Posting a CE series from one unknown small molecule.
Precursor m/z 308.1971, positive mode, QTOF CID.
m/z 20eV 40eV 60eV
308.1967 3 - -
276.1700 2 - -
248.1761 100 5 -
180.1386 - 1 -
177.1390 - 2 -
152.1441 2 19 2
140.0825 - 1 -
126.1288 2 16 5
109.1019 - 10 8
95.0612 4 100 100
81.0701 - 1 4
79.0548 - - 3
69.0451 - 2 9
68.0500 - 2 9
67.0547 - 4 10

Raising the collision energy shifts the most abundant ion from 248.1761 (C14H22N3O+) to 95.0612 (C5H7N2+).
1. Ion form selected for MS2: [M+H]+
2. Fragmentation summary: 248.1761 C14H22N3O+, 152.1441 C10H18N+, 126.1288 C8H16N+, 95.0612 C5H7N2+
3. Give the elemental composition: C16H25N3O3
4. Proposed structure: CCC1CCC(NC(=O)C(C)n2cccn2)(C(=O)OC)CC1
